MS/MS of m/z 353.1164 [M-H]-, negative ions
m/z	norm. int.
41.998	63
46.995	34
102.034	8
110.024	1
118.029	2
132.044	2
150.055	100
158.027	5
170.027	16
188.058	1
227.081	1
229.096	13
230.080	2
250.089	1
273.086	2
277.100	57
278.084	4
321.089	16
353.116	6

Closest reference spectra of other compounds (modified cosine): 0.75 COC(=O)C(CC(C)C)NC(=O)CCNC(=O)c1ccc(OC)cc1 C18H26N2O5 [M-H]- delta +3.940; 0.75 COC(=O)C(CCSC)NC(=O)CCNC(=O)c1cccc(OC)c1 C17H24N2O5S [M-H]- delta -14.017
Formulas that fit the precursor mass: C14H19ClF4N4 (+0.7 ppm), C15H25F2O3PS (+1.9 ppm), C10H20F5N4O2P (-2.1 ppm), C18H19N4O2P (-2.5 ppm), C16H22N2O5S (-3.6 ppm); 49 CHNOPSFCl formulas within 5 ppm
Give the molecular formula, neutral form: C16H22N2O5S
Detected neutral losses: CH4O (methanol) to 321.089
Diagnostic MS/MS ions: 41.998 = cyanate
Resolved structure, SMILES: COC(=O)C(CCSC)NC(=O)CNC(=O)c1ccc(OC)cc1
Which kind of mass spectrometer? Orbitrap ID-X
Energy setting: merged NCE 20/30/60
